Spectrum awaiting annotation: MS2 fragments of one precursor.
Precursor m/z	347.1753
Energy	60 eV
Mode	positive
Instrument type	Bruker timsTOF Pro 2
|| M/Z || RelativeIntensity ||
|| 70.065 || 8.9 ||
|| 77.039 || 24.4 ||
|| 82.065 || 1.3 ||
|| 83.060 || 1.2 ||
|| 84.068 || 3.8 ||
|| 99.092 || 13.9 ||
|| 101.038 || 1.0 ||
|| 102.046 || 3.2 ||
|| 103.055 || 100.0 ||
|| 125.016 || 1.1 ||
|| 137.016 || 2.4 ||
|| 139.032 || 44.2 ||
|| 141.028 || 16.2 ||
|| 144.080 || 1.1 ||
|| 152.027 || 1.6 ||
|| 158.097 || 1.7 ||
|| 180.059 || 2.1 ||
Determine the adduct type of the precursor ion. [M+H]+. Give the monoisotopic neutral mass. 346.1673. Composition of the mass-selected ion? C17H24ClN6+. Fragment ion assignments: 139.032 C8H8Cl+; 103.055 C8H7+; 99.092 C5H11N2+; 77.039 C6H5+; 70.065 C4H8N+. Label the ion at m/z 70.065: C4H8N+. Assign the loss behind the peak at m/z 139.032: C9H16N6. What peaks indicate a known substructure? 77.039 = phenyl. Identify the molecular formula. C17H23ClN6. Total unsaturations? 9. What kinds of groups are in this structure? tertiary amine, benzene ring, piperazine, aryl chloride. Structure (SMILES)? CC(c1ccccc1Cl)N1CCN(Cc2nnnn2C2CC2)CC1. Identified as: 1-[1-(2-chlorophenyl)ethyl]-4-[(1-cyclopropyl-1H-1,2,3,4-tetrazol-5-yl)methyl]piperazine.
